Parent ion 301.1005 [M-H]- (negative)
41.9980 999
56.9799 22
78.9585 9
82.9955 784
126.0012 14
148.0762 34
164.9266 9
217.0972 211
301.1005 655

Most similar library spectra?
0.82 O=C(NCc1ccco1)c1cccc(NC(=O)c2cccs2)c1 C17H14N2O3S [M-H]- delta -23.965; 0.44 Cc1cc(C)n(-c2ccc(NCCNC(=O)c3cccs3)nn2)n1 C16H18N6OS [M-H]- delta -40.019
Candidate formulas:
C17H19O3P (+2.0 ppm), C7H17F2N6O3P (+3.3 ppm), C16H15FN2O3 (+3.7 ppm), C16H18N2O2S (-3.7 ppm); 24 CHNOPSFCl formulas within 5 ppm
Proposed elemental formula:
C16H18N2O2S
Structure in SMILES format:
Cc1ccc(C(=O)NCCNC(=O)c2cccs2)cc1C
What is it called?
N-(2-{[(3,4-dimethylphenyl)carbonyl]amino}ethyl)thiophene-2-carboxamide
MS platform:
Orbitrap ID-X, MSn scans merged into one pseudo-MS2
Collision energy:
stepped or merged NCE 20/30/40/60
